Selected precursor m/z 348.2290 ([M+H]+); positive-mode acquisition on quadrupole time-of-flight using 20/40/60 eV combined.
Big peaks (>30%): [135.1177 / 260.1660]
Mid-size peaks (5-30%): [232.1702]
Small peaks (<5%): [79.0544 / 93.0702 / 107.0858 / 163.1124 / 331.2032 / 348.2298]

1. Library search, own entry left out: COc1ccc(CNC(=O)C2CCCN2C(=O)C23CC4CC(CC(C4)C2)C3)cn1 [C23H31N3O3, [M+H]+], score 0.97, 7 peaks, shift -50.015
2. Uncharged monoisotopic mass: 347.2209
3. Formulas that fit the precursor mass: C12H29N9OS (+0.4 ppm), C19H29N3O3 (+2.4 ppm), C14H30ClN7O (+4.9 ppm), C19H32ClF2N (+7.5 ppm), C16H30F5NO (-8.7 ppm); 19 CHNOPSFCl formulas within 10 ppm
4. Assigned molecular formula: C19H29N3O3
5. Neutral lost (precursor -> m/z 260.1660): C3H8N2O
6. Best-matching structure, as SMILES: CC(NC(=O)C1CCCN1C(=O)C12CC3CC(CC(C3)C1)C2)C(N)=O
